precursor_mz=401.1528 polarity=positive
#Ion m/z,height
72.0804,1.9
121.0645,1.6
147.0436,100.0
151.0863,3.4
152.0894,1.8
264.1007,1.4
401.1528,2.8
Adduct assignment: [M+H]+
Formula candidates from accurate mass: C21H24N2O4S (-0.4 ppm), C10H20F3N10O2P (-1.3 ppm), C14H18F6N6O (+2.2 ppm), C15H27Cl2FN4O3 (+2.7 ppm), C12H24N4O11 (+3.4 ppm); 78 CHNOPSFCl formulas within 5 ppm
Determine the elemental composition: C21H24N2O4S
Write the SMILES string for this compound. O=C(c1ccc2c(c1)CCO2)N1CCc2cc(S(=O)(=O)N(CC)CC)ccc21
Which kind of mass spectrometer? Orbitrap ID-X
CE: NCE 30
